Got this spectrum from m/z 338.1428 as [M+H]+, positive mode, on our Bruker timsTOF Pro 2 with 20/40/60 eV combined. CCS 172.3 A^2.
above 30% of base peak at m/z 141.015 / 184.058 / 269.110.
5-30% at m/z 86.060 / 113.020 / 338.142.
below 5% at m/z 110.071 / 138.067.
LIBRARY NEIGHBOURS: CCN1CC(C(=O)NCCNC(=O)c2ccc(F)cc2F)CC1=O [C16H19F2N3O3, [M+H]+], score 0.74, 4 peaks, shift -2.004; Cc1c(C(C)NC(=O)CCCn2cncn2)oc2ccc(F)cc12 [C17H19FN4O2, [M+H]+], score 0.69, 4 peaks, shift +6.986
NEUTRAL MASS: 337.1350
CANDIDATE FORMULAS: C15H17F2N5O2 (+1.5 ppm), C14H22ClF2N3O2 (-4.0 ppm), C12H24ClN5O2S (+4.7 ppm), C7H22ClF2N9S (-6.0 ppm), C9H20ClN9O3 (-6.6 ppm); 50 CHNOPSFCl formulas within 10 ppm
FORMULA: C15H17F2N5O2
GROUPS: amide, benzene ring, aryl fluoride
SMILES: O=C(CCCn1cncn1)NCCNC(=O)c1ccc(F)cc1F
